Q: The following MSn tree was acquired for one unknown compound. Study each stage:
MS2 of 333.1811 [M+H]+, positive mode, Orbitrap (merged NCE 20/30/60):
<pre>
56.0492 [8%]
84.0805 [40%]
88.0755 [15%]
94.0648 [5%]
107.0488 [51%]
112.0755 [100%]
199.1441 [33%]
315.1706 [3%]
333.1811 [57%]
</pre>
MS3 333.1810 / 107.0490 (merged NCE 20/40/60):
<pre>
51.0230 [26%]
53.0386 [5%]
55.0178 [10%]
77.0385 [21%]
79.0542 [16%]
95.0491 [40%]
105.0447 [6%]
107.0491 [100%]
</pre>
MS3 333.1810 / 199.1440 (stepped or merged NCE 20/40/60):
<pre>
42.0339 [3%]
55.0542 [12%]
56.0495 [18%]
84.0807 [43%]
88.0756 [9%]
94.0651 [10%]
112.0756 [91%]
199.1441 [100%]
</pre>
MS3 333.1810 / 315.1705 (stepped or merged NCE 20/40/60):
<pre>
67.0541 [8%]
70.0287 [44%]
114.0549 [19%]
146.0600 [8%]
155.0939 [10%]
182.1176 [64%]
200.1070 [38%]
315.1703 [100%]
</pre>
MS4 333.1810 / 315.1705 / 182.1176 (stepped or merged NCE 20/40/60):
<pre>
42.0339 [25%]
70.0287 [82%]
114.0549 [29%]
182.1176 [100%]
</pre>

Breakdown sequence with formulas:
C18H25N2O4+, minus C11H18N2O3 gives C7H7O+
C18H25N2O4+, minus C8H6O2 gives C10H19N2O2+
C18H25N2O4+, minus H2O gives C18H23N2O3+, minus C8H7NO gives C10H16NO2+
Which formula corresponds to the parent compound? C18H24N2O4. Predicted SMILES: C1CN(C(=O)C2CCN(C(=O)Cc3cccc(O)c3)CC2)CCO1.
